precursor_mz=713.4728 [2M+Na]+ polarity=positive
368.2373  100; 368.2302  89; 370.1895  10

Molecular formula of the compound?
C20H31N3O2
MS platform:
Bruker timsTOF Pro 2
Energy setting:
20 eV
Collision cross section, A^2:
271.6
